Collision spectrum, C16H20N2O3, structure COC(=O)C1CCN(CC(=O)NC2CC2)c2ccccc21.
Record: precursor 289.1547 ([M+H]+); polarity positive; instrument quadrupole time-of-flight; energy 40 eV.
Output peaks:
130.066 = 4, 132.082 = 5,
144.081 = 100, 146.097 = 3,
176.108 = 11, 204.103 = 32
CCS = 168.2
